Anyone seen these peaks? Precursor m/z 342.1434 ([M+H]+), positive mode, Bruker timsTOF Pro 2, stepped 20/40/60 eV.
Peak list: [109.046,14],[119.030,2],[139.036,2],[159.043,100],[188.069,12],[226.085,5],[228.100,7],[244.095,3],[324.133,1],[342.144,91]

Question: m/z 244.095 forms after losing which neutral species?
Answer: C4H6N2O
Question: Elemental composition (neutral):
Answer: C16H18F3N3O2
Question: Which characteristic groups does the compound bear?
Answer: alcohol, tertiary amine, benzene ring, pyrrolidine, pyrazole, trifluoromethyl
Question: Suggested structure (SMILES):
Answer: C(c1cccc(C(F)(F)F)c1)N1CC(O)C(Oc2cnn(C)c2)C1
